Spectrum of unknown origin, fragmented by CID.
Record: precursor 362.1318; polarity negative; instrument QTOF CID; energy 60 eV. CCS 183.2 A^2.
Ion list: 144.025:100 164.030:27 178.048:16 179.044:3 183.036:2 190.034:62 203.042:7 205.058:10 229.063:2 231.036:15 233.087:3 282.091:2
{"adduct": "[M+HCOO]-", "formula": "C17H17F2N3O", "smiles": "O=C(NC1CC1)C1CCCN1c1ccnc2c(F)cc(F)cc12"}
